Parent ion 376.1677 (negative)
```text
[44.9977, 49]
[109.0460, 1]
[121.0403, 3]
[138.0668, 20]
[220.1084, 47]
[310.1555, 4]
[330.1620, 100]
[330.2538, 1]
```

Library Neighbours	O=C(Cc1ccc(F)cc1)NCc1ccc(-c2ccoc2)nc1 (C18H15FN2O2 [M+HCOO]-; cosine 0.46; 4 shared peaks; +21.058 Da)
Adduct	[M+HCOO]-
Formula	C18H22FN3O2
Fragments	330.1620 C18H21FN3O2-, 220.1084 C11H14N3O2-, 138.0668 C6H8N3O-
Neutral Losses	CH2O2 (formic acid from the adduct) to 330.1620
Groups	amide, alcohol, benzene ring, piperidine, imidazole, aryl fluoride
Smiles	O=C(CCc1cnc[nH]1)N1CCC(O)(Cc2ccccc2F)CC1
Name	1-{4-[(2-fluorophenyl)methyl]-4-hydroxypiperidin-1-yl}-3-(1H-imidazol-4-yl)propan-1-one
Instrument	Orbitrap ID-X
Collision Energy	NCE 15%
